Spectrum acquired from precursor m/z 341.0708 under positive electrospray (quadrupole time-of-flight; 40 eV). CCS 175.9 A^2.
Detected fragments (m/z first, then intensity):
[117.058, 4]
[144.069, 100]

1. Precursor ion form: [M+H]+
2. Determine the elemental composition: C16H12N4O3S
3. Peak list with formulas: 144.069 C9H8N2+
4. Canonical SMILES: c1(C)noc2ncc(S(=O)(=O)Nc3cccc4cccnc34)cc12
